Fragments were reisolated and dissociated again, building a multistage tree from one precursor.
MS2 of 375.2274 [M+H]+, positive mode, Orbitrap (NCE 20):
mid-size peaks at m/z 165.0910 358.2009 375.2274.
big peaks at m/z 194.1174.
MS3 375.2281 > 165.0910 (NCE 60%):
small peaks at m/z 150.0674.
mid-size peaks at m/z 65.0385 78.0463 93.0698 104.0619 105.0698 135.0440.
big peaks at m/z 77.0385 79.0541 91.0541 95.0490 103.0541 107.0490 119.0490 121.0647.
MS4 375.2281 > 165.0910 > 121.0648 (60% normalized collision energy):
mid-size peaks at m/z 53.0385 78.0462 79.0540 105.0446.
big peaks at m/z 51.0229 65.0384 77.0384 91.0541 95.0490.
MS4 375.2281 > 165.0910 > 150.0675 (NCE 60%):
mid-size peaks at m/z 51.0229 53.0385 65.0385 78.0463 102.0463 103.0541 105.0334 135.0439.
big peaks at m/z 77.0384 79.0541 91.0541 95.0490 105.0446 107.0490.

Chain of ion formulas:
C21H31N2O4+ -(C11H18N2O2)-> C10H13O2+ -(C2H4O)-> C8H9O+
C21H31N2O4+ -(C11H18N2O2)-> C10H13O2+ -(CH3)-> C9H10O2+
- Give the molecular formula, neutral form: C21H30N2O4
- What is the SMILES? c1c(CCN)c(Cc2cc(OC)c(OC)cc2CCN)cc(OC)c1OC
